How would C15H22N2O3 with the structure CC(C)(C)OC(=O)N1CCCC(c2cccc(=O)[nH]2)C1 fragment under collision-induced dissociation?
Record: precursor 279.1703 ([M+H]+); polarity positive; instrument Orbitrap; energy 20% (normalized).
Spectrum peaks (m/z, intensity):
> 30 %: m/z 179.1177 [C10H15N2O+]	223.1078 [C11H15N2O3+]
5–30 %: m/z 205.0971 [C11H13N2O2+]
≤ 5 %: m/z 150.0912 [C9H12NO+]
